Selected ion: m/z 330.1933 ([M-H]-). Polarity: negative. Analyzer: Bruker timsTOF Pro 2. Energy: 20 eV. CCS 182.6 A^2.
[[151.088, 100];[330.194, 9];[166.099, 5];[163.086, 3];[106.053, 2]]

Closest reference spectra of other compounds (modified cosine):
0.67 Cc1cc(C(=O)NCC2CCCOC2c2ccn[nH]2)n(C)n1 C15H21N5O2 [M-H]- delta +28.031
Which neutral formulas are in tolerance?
C17H25N5O2 (-0.8 ppm), C9H27ClFN9O (-1.6 ppm), C12H25F4N5O (+3.2 ppm), C16H30ClN3O2 (-6.3 ppm); 15 CHNOPSFCl formulas within 10 ppm
Formula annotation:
C17H25N5O2
Annotated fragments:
166.099 C8H12N3O-; 151.088 C8H11N2O-
Output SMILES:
CCn1nc(C)c(C(=O)NCC2CCCOC2c2cn[nH]c2)c1C
